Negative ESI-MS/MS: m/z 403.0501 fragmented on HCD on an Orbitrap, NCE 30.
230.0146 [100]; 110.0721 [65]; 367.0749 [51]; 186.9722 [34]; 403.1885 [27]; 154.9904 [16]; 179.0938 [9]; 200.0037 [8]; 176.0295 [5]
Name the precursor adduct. [M+Cl]-. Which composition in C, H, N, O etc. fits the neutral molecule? C16H18Cl2N4O2. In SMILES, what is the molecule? Cc1cc(NC(=O)N2CCOC(c3ccc(Cl)c(Cl)c3)C2)n(C)n1.
